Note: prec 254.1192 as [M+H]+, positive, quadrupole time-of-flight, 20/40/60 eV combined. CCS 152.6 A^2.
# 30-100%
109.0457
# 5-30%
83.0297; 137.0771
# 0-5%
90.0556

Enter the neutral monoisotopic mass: 253.1114. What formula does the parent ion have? C13H17FNO3+. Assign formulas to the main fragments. 137.0771 C9H10F+; 109.0457 C7H6F+. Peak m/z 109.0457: C7H6F+. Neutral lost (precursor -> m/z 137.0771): C4H7NO3. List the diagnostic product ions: 109.0457 = fluorobenzyl. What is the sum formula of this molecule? C13H16FNO3. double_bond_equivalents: 6. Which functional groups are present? carboxylic acid, amide, benzene ring, aryl fluoride. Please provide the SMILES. CC(Cc1ccccc1F)C(=O)NC(C)C(=O)O. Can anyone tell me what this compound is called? (2R)-2-{2-[(2-fluorophenyl)methyl]propanamido}propanoic acid.
